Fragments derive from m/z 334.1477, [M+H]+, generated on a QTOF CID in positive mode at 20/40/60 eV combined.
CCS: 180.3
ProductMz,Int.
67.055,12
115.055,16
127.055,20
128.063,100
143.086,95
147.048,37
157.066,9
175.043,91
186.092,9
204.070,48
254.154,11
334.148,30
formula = C18H23NO3S
groups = amide, benzene ring
smiles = CS(=O)(=O)CC1(CC(=O)N2CC=C(c3ccccc3)CC2)CC1
